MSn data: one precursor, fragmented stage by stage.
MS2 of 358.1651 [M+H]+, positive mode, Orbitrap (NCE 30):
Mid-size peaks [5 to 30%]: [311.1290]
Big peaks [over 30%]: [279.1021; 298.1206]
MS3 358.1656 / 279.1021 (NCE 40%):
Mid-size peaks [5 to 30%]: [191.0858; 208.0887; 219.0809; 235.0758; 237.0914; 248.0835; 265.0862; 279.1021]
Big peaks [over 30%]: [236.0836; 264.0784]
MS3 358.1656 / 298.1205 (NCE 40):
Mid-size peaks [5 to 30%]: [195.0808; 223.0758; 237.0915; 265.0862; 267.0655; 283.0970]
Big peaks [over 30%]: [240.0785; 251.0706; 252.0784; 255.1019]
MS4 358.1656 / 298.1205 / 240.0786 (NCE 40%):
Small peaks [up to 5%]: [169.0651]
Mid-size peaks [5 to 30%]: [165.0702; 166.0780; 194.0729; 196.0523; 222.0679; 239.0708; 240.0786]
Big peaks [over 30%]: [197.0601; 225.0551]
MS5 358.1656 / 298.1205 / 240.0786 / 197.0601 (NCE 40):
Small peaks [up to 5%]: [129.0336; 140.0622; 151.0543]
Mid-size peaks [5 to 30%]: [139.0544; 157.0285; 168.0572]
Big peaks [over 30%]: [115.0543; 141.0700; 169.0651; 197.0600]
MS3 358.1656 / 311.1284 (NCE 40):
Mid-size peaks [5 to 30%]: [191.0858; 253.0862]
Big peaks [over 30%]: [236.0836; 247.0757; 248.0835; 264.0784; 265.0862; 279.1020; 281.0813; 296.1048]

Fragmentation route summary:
C20H24NO5+, minus C2H9NO2 gives C18H15O3+
C20H24NO5+, minus C2H6NO gives C18H18O4+, minus C3H6O gives C15H12O3+, minus C2H3O gives C13H9O2+
C20H24NO5+, minus CH5NO gives C19H19O4+
1. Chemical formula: C20H23NO5
2. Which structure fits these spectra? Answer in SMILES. COc1cc2c(cc1O)CC1c3c(cc(OC)c(OC)c3-2)CC[N+]1(C)[O-]
3. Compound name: Rogersine beta-N-oxide
